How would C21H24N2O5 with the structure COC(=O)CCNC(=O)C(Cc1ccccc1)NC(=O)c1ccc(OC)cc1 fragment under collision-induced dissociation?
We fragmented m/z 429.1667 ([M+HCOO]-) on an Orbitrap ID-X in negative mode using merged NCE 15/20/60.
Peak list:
| m/z | rel. int. | ion |
|---|---|---|
| 41.9979 | 30 | CNO- |
| 44.9976 | 19 | CHO2- |
| 146.0600 | 11 |  |
| 150.0549 | 15 |  |
| 191.0447 | 2 |  |
| 297.1224 | 100 |  |
| 383.1590 | 24 |  |
